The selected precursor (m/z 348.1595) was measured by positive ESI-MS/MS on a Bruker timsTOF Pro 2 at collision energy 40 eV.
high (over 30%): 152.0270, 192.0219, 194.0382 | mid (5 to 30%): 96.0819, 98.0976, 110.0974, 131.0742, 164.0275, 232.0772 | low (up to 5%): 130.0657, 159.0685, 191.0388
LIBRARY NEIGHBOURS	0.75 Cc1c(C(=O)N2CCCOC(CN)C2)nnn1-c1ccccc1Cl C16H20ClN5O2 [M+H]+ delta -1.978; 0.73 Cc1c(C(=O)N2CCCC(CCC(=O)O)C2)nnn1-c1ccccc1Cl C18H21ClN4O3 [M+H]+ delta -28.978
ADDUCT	[M+H]+
NEUTRAL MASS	347.1513
FORMULA	C17H22ClN5O
FRAGMENTS	110.0974 C7H12N+, 98.0976 C6H12N+, 96.0819 C6H10N+
SMILES	C1CC(CNC)CCN1C(=O)c1nnn(-c2ccccc2Cl)c1C
